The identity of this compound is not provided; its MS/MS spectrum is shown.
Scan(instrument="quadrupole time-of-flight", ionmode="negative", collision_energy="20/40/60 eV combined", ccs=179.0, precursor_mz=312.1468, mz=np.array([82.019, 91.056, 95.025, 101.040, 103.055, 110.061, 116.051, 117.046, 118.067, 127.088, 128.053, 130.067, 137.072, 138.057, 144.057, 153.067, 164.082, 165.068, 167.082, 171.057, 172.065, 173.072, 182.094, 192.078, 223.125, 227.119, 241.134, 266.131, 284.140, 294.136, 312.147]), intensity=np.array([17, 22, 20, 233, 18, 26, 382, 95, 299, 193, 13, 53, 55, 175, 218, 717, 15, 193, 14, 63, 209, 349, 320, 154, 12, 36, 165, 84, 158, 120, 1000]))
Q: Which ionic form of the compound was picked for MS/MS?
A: [M-H]-
Q: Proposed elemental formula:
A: C16H19N5O2
Q: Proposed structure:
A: NC(=O)C1(NC(=O)Cn2cc(-c3ccccc3)nn2)CCCC1
